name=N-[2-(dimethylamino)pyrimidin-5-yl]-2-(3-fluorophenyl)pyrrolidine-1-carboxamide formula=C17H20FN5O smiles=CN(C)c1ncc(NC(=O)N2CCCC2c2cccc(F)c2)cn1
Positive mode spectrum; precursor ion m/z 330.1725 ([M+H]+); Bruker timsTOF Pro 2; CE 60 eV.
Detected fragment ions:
109.045 12 (C7H6F+), 110.072 3, 121.031 21 (C7H4FN+), 122.036 100 (C5H4N3O+), 136.052 5 (C6H6N3O+), 138.067 3, 149.047 24 (C6H5N4O+), 150.054 85 (C6H6N4O+), 163.062 48 (C7H7N4O+), 165.078 88 (C7H9N4O+)
CCS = 181.3
